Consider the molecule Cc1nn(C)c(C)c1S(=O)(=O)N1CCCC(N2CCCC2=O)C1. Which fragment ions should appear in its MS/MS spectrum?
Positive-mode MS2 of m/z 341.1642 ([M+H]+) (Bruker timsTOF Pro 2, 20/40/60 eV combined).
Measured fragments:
m_z = np.array([68.0496, 82.0649, 84.0442, 84.0806, 86.0599, 95.0853, 109.0762, 110.0964, 125.0712, 138.0918, 151.1235, 167.1183, 173.0386, 175.0345, 231.0807, 233.0772, 256.1119, 341.1651])
rel = np.array([3, 20, 4, 14, 3, 2, 12, 2, 9, 16, 29, 23, 89, 6, 100, 6, 7, 95])
ion = ["C4H6N+", "C5H8N+", "C4H6NO+", "C5H10N+", "C4H8NO+", "C7H11+", "C6H9N2+", "C7H12N+", "C6H9N2O+", "C8H12NO+", "C9H15N2+", "C9H15N2O+", "", "", "C9H15N2O3S+", "", "C11H18N3O2S+", "C15H25N4O3S+"]
CCS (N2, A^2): 173.2
